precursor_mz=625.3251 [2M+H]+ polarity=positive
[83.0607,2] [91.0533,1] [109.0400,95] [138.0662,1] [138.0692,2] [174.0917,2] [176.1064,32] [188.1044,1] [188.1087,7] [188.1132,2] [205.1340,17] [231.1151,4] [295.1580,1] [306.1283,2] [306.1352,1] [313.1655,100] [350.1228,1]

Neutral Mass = 312.1586
Formula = C17H20N4O2
Fragments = 313.1655 C17H21N4O2+, 176.1064 C11H14NO+, 109.0400 C5H5N2O+
Smiles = Cc1[nH]ncc1C(=O)NCC1CC(=O)N(C)C1c1ccccc1
Instrument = Bruker timsTOF Pro 2
Collision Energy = 40 eV
Ccs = 255.9
